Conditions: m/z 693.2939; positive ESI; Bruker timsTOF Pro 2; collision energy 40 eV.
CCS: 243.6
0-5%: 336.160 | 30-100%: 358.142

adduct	[2M+Na]+
formula	C21H21NO3
fragments	358.142 C21H21NNaO3+
